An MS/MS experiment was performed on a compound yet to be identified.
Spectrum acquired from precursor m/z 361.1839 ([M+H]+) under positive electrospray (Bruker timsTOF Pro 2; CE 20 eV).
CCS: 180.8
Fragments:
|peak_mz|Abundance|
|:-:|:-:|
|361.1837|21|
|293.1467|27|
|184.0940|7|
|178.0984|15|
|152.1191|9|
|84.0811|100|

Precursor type [M+H]+; M(neutral) = 361.1839 - 1.0073 = 360.1766 Da.
Elemental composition C19H22F2N4O (+1.3 ppm, RDBE 10), picked from 62 formulas within 10 ppm.
Fragments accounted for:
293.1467 C16H19F2N2O+, loss of C3H4N2
184.0940 C10H12F2N+, loss of C9H11N3O
178.0984 C9H12N3O+, loss of C10H11F2N
84.0811 C5H10N+, loss of C14H13F2N3O; tetrahydropyridinium (piperidine type)
Which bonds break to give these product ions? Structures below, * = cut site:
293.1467 *C1CCCCN1C(=O)NCC1(c2ccc(F)cc2F)CC1
184.0940 *NCC1(c2ccc(F)cc2F)CC1
178.0984 *C(=O)N1CCCCC1c1cn[nH]c1
84.0811 *C1CCCCN1*
Formula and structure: C19H22F2N4O; O=C(NCC1(c2ccc(F)cc2F)CC1)N1CCCCC1c1cn[nH]c1
